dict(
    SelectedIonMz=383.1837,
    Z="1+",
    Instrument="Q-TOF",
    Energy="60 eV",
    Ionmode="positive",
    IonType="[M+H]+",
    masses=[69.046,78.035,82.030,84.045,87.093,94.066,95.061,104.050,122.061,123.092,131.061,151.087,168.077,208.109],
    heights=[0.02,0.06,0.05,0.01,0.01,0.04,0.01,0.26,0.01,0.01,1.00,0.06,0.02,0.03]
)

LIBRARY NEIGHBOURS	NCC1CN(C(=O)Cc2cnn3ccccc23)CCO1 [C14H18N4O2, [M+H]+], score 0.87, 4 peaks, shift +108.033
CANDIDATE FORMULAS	C17H35O3PS2 (-0.3 ppm), C19H22N6O3 (+2.8 ppm), C17H24F2N6S (+3.4 ppm); 81 CHNOPSFCl formulas within 10 ppm
FORMULA	C19H22N6O3
SMILES	Cn1c(N2CCC(NC(=O)Cc3cnn4ccccc34)C2)cc(=O)n(C)c1=O
